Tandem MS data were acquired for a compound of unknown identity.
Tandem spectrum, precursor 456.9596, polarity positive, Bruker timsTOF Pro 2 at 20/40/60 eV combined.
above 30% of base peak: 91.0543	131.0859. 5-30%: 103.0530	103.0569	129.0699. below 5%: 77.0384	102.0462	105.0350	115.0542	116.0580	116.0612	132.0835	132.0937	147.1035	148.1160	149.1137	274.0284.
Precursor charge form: [M+H]+
Best-fit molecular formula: C17H14BrClN2O4S
Write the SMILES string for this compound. O=c1[nH]c2cc(Br)c(S(=O)(=O)NCC3(c4ccccc4)CC3)c(Cl)c2o1
